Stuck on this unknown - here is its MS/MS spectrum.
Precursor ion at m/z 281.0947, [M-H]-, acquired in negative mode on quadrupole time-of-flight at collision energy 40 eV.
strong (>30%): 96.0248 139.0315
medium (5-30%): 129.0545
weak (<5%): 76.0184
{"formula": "C13H15FN2O4", "groups": "carboxylic acid; amide; pyridine; aryl fluoride", "smiles": "c1c(F)cncc1C(=O)NCC1(C(=O)O)CCOCC1"}
